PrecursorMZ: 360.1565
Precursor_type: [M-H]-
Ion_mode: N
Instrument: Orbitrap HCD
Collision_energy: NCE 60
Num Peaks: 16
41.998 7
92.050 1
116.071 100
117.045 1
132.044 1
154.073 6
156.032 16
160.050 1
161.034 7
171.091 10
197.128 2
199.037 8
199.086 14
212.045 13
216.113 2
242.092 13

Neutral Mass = 361.1638
Fragments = 41.998 CNO-
Diagnostic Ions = 41.998 = cyanate
Formula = C18H23N3O5
Groups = carboxylic acid, amide, benzene ring, pyrimidine
Smiles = CC(C)C(NC(=O)C(C(C)C)n1c(=O)[nH]c2ccccc2c1=O)C(=O)O
